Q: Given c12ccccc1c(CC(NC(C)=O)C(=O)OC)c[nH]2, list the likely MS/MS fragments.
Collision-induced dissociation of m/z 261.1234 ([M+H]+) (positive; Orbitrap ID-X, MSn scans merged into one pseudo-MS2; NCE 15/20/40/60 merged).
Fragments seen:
mz_array: [159.0916, 132.0807, 201.1024, 160.0756, 143.1178, 115.0541, 202.0864, 187.1077, 117.0572, 84.0680, 130.0650, 142.0650, 111.0915, 144.0443]
intensity_array: [1.00, 0.55, 0.52, 0.44, 0.43, 0.37, 0.33, 0.32, 0.27, 0.24, 0.20, 0.19, 0.19, 0.18]
label: ["C10H11N2+", "C9H10N+", "C12H13N2O+", "C10H10NO+", null, "C9H7+", "C12H12NO2+", null, "C8H7N+", null, "C9H8N+", "C10H8N+", null, null]
